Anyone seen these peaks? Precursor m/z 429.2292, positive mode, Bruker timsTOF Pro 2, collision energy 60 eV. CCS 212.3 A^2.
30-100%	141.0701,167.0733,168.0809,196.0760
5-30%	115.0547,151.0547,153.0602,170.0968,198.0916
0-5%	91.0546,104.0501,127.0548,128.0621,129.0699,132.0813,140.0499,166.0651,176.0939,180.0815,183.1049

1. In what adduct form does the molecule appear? [M+H]+
2. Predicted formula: C26H28N4O2
3. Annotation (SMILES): Cc1nc(-c2ccccc2)ccc1C(=O)N1CCN(CC(=O)NCc2ccccc2)CC1
